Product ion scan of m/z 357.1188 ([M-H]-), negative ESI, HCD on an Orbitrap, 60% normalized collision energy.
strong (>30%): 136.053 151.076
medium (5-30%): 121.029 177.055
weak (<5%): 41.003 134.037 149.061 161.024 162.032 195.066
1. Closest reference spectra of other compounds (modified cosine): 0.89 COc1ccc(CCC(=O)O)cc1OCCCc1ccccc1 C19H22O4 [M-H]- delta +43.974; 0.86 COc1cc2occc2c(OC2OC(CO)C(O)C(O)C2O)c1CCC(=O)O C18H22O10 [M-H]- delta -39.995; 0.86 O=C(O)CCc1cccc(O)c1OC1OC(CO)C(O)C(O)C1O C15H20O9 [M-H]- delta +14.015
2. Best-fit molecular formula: C16H22O9
3. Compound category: Organic oxygen compounds > Organooxygen compounds > Carbohydrates and carbohydrate conjugates
4. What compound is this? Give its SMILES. COc1ccc(CCC(=O)O)c(OC2OC(CO)C(O)C(O)C2O)c1
